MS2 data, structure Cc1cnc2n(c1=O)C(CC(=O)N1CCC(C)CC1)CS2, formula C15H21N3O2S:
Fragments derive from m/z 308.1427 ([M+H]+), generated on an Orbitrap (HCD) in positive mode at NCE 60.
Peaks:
S (over 30%): 80.049 [C5H6N+] 107.060 [C6H7N2+] 131.060 [C8H7N2+] 145.064 219.092 220.099. M (5 to 30%): 121.064 [C8H9O+] 133.064 [C9H9O+] 137.041 161.059 200.082 [C11H10N3O+].
